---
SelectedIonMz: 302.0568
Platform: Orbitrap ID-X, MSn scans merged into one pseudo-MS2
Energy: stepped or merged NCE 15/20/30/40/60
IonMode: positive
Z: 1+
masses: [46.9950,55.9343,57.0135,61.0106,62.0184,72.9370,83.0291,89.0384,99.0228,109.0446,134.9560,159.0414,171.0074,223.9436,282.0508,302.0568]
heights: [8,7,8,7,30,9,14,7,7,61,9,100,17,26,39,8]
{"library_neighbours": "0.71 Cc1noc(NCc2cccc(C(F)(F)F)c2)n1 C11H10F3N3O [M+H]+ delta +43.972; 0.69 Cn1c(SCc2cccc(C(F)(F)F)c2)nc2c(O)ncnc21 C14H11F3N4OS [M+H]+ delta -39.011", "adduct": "[M+H]+", "formula": "C12H10F3N3OS", "precursor_ion": "C12H11F3N3OS+", "fragments": "282.0508 C12H10F2N3OS+, 171.0074 C8H5F2S+, 159.0414 C8H6F3+, 109.0446 C7H6F+, 89.0384 C7H5+, 46.9950 CH3S+", "neutral_losses": "FH (hydrogen fluoride) to 282.0508", "smiles": "Cc1n[nH]c(SCc2cccc(C(F)(F)F)c2)nc1=O"}
